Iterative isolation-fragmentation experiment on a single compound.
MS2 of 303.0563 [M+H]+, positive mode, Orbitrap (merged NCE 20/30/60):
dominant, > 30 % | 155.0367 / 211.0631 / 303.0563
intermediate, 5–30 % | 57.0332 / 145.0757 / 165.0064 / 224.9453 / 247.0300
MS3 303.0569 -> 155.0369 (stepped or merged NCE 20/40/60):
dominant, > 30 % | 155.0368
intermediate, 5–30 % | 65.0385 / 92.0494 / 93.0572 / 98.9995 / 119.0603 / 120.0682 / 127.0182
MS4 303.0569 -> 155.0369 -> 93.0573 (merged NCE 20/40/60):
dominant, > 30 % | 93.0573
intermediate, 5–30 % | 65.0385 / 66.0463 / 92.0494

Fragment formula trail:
C12H16ClN2O3S+ -(C5H8O3S)-> C7H8ClN2+
Q: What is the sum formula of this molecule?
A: C12H15ClN2O3S
Q: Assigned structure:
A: CCC(=O)Nc1ccc(Cl)c(N2CCCS2(=O)=O)c1
